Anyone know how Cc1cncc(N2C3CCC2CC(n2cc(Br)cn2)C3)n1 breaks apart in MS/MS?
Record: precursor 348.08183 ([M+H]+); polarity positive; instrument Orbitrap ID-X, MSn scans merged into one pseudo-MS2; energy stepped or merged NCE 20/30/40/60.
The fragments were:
	(348.08161) 40
	(202.13388) 100
	(110.07123) 36
	(93.06983) 24
	(91.05419) 12
	(67.05416) 56
	(66.03375) 10
	(65.03853) 10
